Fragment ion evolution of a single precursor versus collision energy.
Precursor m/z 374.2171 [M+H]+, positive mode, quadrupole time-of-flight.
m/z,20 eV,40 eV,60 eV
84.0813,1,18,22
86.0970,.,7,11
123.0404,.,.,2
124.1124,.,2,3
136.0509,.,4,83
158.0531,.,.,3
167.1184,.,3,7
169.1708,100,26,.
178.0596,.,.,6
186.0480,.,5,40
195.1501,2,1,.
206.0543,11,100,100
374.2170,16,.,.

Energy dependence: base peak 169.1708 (C10H21N2+) at low CE -> 206.0543 (C7H7F3N3O+) at high CE.
FORMULA: C17H26F3N5O
SMILES: Cc1cc(NC(=O)N2CCC(N3CCCCC3)CC2)nn1CC(F)(F)F
